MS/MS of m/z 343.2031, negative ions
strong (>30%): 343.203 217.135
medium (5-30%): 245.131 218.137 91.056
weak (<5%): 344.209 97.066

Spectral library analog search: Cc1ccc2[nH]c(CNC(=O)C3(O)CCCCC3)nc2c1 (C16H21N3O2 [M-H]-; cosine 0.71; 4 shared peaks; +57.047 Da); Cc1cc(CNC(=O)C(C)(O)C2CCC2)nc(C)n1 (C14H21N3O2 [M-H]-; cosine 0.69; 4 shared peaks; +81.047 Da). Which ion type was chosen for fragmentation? [M-H]-. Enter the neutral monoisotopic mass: 344.2100. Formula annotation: C20H28N2O3. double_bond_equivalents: 8. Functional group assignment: amide; alcohol; benzene ring; piperidine. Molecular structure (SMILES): Cc1ccccc1C(=O)NC1CCN(C(=O)C2(O)CCCCC2)CC1. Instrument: Bruker timsTOF Pro 2. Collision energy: stepped 20/40/60 eV. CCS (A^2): 185.8.
